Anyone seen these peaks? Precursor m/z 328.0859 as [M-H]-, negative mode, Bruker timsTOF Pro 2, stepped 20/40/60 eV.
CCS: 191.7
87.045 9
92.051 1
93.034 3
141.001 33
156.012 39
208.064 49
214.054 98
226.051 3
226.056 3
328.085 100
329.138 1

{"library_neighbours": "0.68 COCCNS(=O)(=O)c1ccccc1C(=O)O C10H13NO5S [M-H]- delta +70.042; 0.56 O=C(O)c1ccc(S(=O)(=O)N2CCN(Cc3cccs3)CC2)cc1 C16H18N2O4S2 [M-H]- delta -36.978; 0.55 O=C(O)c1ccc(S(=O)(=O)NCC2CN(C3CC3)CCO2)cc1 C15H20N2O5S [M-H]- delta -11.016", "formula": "C14H19NO6S", "rdbe": "6", "smiles": "CC(COC1CCOC1)NS(=O)(=O)c1cccc(C(=O)O)c1", "name": "3-{[1-(oxolan-3-yloxy)propan-2-yl]sulfamoyl}benzoic acid"}
